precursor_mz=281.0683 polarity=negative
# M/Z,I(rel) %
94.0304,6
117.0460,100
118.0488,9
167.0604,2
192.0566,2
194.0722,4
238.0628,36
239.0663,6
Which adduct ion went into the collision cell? [M-H]-. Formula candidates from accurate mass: C7H15F4N2O3P (-0.2 ppm), C14H10N4O3 (+1.0 ppm), C8H12F2N4O5 (-7.1 ppm), C12H9F3N4O (+9.7 ppm); 34 CHNOPSFCl formulas within 10 ppm. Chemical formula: C14H10N4O3. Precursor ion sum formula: C14H9N4O3-. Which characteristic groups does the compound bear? amide, benzene ring, pyridine. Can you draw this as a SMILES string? O=C(Nc1ccc(-c2nnco2)cc1)c1cccnc1O. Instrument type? Bruker timsTOF Pro 2. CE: 40 eV. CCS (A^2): 161.6.
